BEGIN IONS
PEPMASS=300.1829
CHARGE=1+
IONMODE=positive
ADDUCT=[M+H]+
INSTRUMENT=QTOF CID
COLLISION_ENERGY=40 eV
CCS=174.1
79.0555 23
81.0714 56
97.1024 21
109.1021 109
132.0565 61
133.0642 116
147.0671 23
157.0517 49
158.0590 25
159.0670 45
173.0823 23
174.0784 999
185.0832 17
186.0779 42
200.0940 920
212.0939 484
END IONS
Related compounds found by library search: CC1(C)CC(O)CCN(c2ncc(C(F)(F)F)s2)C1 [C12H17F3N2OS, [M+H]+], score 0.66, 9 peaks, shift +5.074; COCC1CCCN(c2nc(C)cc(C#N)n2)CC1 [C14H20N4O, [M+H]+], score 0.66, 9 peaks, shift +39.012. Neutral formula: C16H21N5O. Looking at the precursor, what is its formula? C16H22N5O+. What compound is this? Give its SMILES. CC(C)C1CC(Nc2nccc(-c3cnccn3)n2)CCO1.
